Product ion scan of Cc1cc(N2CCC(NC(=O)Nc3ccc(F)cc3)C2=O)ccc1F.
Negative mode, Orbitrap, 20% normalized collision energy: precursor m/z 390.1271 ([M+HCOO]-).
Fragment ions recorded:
mass/charge;RA;Annotation
44.9976;9;
110.0405;3;C6H5FN-
233.0720;33;
344.1203;100;C18H16F2N3O2-
